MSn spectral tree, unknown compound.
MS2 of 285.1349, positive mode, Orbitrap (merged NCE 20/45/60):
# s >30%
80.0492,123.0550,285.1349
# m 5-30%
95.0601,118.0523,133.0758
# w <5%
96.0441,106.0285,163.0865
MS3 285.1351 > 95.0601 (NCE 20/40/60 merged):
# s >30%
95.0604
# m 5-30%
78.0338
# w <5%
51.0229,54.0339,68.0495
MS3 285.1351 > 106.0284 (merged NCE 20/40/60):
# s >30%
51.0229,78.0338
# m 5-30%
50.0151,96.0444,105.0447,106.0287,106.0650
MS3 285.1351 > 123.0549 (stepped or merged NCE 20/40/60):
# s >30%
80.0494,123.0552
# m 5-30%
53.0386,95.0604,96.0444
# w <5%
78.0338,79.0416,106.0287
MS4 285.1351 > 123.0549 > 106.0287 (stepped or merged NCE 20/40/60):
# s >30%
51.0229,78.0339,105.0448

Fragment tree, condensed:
C15H17N4O2+ -(C10H10N2O2)-> C5H7N2+
C15H17N4O2+ -(C9H13N3O)-> C6H4NO+
C15H17N4O2+ -(C9H10N2O)-> C6H7N2O+ -(H3N)-> C6H4NO+
{"adduct": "[M+H]+", "formula": "C15H16N4O2", "smiles": "O=C(NC1(c2ncccn2)CCOCC1)c1ccncc1"}
